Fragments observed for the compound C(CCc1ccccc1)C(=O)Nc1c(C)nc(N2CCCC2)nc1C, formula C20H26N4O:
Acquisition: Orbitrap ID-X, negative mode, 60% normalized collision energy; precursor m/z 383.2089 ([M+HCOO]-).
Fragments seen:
44.9976 664
136.0743 69
137.0822 30
191.1292 999
